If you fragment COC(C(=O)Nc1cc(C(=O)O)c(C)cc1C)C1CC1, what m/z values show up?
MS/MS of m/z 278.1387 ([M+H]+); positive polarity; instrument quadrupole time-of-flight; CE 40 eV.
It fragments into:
dominant (30-100%): 164.071 [C9H10NO2+]. intermediate (5-30%): 77.039 [C6H5+], 91.054 [C7H7+], 103.055 [C8H7+], 105.069 [C8H9+], 120.081 [C8H10N+], 121.066 [C8H9O+], 131.049 [C9H7O+], 132.080 [C9H10N+], 136.076 [C8H10NO+], 144.081 [C10H10N+], 146.059 [C9H8NO+], 148.076 [C9H10NO+], 149.060 [C9H9O2+], 156.082 [C11H10N+], 157.088, 158.097 [C11H12N+], 160.076 [C10H10NO+], 176.071 [C10H10NO2+], 204.064.
CCS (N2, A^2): 166.8
